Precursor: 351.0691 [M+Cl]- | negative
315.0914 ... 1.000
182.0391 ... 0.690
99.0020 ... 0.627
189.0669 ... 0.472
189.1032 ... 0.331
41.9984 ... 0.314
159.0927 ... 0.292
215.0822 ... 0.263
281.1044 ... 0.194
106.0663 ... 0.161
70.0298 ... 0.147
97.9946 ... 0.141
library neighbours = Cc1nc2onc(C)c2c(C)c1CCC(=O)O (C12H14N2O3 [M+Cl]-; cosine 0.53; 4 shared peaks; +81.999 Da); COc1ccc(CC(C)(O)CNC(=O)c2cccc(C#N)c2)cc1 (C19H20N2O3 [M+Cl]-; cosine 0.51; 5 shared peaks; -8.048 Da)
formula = C15H16N4O2S
fragments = 315.0914 C15H15N4O2S-, 182.0391 C7H8N3OS-, 99.0020 C3H3N2S-
diagnostic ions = 41.9984 = cyanate
rdbe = 10
smiles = n1ccsc1N1CCN(C(=O)Nc2ccccc2C)CC1=O
instrument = Orbitrap ID-X, MSn scans merged into one pseudo-MS2
collision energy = NCE 15/20/40/60 merged
